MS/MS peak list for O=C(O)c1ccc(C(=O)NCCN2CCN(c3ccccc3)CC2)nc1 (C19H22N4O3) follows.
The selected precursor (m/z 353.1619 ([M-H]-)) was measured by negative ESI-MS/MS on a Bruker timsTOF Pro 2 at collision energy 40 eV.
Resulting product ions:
80.0505 3 C5H6N-
92.0499 43 C6H6N-
103.0385 4
106.0656 63 C7H8N-
108.0317 6
117.0473 3
118.0657 39 C8H8N-
120.0455 17 C7H6NO-
121.0402 100 C6H5N2O-
123.0582 3
146.0438 7
146.0476 3 C8H6N2O-
147.0560 33 C8H7N2O-
159.0946 17
161.1086 14 C10H13N2-
164.0836 6 C8H10N3O-
190.0978 6 C10H12N3O-
216.1105 2
309.1702 22 C18H21N4O-
